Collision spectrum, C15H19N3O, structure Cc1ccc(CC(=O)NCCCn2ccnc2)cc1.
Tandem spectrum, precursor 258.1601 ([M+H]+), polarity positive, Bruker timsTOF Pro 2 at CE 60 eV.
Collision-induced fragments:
77.039,0.20  79.055,0.19  103.055,0.13  105.071,1.00
